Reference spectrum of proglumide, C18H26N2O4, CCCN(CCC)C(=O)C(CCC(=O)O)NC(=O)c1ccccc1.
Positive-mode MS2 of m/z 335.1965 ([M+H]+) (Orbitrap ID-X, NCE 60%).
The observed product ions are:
strong (>30%): 105.0333 102.1275
medium (5-30%): 95.0489 84.0441 60.0806
